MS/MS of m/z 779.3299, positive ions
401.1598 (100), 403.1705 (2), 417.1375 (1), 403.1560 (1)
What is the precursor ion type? [2M+Na]+. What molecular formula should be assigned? C21H22N4O3. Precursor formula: C42H44N8NaO6+. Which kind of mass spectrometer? Bruker timsTOF Pro 2. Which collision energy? 20 eV. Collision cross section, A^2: 266.8.
